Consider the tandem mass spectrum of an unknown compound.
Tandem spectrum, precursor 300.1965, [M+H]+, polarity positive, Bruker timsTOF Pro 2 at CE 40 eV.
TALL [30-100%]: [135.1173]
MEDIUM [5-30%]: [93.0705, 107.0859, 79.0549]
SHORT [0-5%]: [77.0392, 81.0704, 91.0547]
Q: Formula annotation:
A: C19H25NO2
Q: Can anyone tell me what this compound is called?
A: N-(adamantan-1-yl)-2-phenoxypropanamide
Q: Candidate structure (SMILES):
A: CC(Oc1ccccc1)C(=O)NC12CC3CC(CC(C3)C1)C2
